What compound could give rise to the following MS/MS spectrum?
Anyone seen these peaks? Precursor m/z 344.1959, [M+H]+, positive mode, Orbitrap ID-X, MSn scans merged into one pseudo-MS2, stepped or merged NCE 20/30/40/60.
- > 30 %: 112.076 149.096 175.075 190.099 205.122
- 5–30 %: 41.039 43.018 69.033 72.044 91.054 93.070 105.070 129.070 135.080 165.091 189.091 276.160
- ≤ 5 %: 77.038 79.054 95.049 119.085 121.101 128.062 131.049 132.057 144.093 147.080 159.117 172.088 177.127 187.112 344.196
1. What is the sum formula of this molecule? C19H25N3O3
2. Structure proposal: C1(C)(C(=O)NCCn2cccn2)CCc2c(C)c(O)c(C)c(C)c2O1
